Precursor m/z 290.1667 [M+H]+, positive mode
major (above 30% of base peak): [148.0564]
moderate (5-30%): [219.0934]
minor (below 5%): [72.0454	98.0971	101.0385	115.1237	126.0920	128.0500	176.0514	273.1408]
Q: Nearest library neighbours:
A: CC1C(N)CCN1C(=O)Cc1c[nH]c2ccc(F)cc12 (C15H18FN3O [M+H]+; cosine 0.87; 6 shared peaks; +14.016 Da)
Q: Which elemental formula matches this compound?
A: C16H20FN3O
Q: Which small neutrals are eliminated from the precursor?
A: H3N (ammonia) to 273.1408
Q: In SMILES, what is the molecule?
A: CC1(C)CNCCN1C(=O)Cc1c[nH]c2cc(F)ccc12
Q: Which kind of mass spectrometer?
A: Bruker timsTOF Pro 2
Q: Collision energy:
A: 40 eV
Q: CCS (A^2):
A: 166.1
